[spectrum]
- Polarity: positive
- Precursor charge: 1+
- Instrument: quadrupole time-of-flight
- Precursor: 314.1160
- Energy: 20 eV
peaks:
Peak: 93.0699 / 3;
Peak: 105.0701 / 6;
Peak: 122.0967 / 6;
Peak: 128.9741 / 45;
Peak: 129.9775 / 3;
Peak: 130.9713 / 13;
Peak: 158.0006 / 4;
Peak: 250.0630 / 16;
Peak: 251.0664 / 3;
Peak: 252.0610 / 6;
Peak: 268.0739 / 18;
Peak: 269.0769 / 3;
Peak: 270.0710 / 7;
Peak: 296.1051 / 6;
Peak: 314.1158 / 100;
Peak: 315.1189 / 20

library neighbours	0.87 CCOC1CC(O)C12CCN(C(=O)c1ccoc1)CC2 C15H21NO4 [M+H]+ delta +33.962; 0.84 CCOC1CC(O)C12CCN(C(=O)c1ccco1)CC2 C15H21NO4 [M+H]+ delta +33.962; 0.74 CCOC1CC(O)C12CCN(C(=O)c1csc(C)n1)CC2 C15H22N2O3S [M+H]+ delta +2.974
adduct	[M+H]+
formula	C15H20ClNO4
smiles	CCOC1CC(O)C12CCN(C(=O)c1ccoc1Cl)CC2
